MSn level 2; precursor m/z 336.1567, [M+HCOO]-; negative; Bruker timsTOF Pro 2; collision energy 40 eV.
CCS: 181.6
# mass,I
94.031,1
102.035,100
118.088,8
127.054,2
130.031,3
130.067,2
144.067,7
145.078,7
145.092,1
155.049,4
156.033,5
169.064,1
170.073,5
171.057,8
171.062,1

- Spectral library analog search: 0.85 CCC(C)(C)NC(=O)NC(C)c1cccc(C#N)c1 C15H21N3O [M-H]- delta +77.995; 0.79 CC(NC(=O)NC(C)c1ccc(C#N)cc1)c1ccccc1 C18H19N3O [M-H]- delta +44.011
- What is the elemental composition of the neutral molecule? C15H21N3O3
- Determine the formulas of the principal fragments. 171.057 C10H7N2O-; 170.073 C10H8N3-; 156.033 C9H4N2O-; 145.078 C9H9N2-; 144.067 C6H10NO3-; 118.088 C5H12NO2-; 102.035 C7H4N-
- From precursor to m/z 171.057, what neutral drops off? C6H15NO4
- Output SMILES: c1(C(C)NC(=O)NCC(C)(O)COC)cccc(C#N)c1
